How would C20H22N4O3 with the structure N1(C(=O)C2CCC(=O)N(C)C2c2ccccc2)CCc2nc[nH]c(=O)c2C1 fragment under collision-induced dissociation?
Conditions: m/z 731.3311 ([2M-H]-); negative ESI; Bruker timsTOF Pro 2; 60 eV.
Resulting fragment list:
{"masses": [121.0401,150.0672,231.1139,365.1636], "heights": [13,2,8,100], "annotation": ["C6H5N2O-","C7H8N3O-","C13H15N2O2-","C20H21N4O3-"]}
CCS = 257.5
